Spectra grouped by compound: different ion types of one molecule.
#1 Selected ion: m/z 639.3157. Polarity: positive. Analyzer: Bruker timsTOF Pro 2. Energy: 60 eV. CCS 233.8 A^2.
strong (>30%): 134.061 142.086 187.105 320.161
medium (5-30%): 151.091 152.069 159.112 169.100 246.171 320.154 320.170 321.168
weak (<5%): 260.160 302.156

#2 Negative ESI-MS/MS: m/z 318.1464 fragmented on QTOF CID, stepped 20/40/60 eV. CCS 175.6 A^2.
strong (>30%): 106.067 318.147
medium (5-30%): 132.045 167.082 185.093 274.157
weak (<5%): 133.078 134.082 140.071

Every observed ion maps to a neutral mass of 319.1542 from 639.3157 as [2M+H]+, 319.1537 from 318.1464 as [M-H]-.
formula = C16H21N3O4
fragments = from the [M-H]- precursor, 274.157 C15H20N3O2-; 185.093 C8H13N2O3-; 167.082 C8H11N2O2-; 132.045 C8H6NO-; 106.067 C7H8N-
smiles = Cc1ccc(CC(=O)NC2CCCCN(CC(=O)O)C2=O)cn1
